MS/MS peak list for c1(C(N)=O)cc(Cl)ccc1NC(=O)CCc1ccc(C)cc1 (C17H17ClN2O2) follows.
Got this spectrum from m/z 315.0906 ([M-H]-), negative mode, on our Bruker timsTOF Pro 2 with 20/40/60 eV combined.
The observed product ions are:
major [over 30%]: [151.007 [C7H4ClN2-] 169.017 [C7H6ClN2O-] 297.081 [C17H14ClN2O-] 315.091 [C17H16ClN2O2-]]
moderate [5 to 30%]: [126.012 [C6H5ClN-] 192.010 272.086 [C16H15ClNO-]]
Ion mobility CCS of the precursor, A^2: 177.9
